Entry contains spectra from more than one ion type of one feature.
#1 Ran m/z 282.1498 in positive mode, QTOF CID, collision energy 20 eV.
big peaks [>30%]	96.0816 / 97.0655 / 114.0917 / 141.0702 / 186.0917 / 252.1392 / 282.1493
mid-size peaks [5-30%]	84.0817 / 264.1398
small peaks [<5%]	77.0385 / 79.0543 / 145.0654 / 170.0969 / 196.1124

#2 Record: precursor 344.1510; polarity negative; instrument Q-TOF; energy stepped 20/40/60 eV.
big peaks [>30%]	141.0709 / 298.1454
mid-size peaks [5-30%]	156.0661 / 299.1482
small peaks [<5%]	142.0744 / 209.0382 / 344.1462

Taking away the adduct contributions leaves 299.1531 from 282.1498 as [M+H-H2O]+, 299.1528 from 344.1510 as [M+HCOO]-.
1. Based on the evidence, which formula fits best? C18H21NO3
2. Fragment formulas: from the [M+H-H2O]+ precursor, 252.1392 C17H18NO+, 186.0917 C12H12NO+, 141.0702 C11H9+, 114.0917 C6H12NO+, 97.0655 C6H9O+
3. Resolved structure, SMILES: O=C(Cc1cccc2ccccc12)NCC1(O)CCOCC1
